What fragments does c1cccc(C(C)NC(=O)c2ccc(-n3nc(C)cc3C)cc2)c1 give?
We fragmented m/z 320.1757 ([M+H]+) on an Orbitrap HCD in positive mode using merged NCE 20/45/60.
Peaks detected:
{91.054 15; 105.070 28; 117.057 8; 132.081 6; 172.100 6; 173.107 18; 216.113 24; 320.176 100}
